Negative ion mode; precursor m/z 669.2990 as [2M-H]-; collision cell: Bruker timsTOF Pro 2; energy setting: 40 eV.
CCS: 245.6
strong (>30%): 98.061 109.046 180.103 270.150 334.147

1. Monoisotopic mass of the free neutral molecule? 335.1533
2. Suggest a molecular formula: C18H22FNO4
3. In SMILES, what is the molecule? c1ccc(CC2(O)CCN(C(=O)C3(C(=O)O)CCC3)CC2)c(F)c1
